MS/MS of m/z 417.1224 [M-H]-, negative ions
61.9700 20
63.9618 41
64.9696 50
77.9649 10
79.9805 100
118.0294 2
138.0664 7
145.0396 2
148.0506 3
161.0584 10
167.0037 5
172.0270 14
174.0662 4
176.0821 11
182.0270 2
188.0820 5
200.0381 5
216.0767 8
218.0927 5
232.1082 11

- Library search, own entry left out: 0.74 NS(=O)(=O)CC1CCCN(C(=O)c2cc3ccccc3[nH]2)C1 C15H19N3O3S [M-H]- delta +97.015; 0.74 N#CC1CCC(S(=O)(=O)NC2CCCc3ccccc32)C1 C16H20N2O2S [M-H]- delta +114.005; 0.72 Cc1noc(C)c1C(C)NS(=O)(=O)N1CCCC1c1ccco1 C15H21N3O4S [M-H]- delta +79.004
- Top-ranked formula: C19H22N4O5S
- What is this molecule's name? 5-(4-{[(2-METHOXYPHENYL)METHYL]SULFAMOYL}-5-METHYLFURAN-2-YL)-N,N-DIMETHYL-1H-PYRAZOLE-4-CARBOXAMIDE
- Inferred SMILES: COc1ccccc1CNS(=O)(=O)c1cc(-c2[nH]ncc2C(=O)N(C)C)oc1C
- Which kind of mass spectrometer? Orbitrap ID-X
- Energy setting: NCE 60
